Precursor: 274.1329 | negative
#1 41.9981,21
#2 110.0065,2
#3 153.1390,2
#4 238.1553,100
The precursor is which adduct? [M+Cl]-
Possible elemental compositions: C12H21N3O2 (+0.5 ppm), C7H22ClN7 (+4.1 ppm), C9H22FN3O3 (-4.3 ppm)
Predicted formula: C12H21N3O2
Precursor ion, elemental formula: C12H21ClN3O2-
Give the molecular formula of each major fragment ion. 238.1553 C12H20N3O2-; 41.9981 CNO-
What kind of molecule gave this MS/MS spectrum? Diazines / Pyrimidines and pyrimidine derivatives
Please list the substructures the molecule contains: pyrimidine, long alkyl chain
Propose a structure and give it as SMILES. CCCCCCCCNc1cc(=O)[nH]c(=O)[nH]1
Which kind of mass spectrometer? Orbitrap ID-X
CE: NCE 15/20/60 merged
